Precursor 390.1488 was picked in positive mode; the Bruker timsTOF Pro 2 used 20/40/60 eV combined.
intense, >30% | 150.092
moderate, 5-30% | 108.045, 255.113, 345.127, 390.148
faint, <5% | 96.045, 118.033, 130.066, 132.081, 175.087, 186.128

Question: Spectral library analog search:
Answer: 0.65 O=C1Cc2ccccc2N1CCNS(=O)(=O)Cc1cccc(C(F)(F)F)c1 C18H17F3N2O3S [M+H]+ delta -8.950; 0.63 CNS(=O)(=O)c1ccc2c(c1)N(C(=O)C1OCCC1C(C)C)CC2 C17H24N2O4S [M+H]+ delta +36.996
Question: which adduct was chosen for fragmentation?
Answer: [M+H]+
Question: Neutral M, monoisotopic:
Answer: 389.1409
Question: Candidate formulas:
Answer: C11H22ClF6N5O (-0.5 ppm), C19H23N3O4S (+1.5 ppm), C12H23F3N5O4P (-6.3 ppm); 111 CHNOPSFCl formulas within 10 ppm
Question: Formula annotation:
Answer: C19H23N3O4S
Question: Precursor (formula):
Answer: C19H24N3O4S+
Question: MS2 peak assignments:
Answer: 345.127 C18H21N2O3S+; 150.092 C9H12NO+; 108.045 C6H6NO+
Question: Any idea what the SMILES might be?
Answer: NC(=O)C1Cc2ccccc2CN1Cc1ccc(S(=O)(=O)N2CCCC2)o1
